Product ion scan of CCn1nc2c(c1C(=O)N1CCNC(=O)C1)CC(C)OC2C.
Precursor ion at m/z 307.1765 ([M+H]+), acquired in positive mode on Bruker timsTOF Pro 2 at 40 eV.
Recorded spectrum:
99.0556 49
107.0606 11
133.0765 15
135.0557 92
135.0922 22
161.0717 29
161.1083 18
163.0871 43
178.0981 12
179.0820 100
179.1189 8
189.1031 53
191.1190 10
206.1298 9
207.1136 11
222.1242 15
